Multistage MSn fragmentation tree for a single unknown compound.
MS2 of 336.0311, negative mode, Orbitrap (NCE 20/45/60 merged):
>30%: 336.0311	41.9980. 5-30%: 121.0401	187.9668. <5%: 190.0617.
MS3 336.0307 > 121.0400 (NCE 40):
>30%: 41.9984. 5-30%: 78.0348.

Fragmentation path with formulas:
C15H12Cl2N3O2- -(C9H7Cl2NO)-> C6H5N2O-
Question: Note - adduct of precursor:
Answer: [M-H]-
Question: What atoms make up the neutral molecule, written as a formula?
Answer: C15H13Cl2N3O2
Question: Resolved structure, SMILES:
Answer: O=C(NCCNC(=O)c1ccc(Cl)c(Cl)c1)c1ccncc1
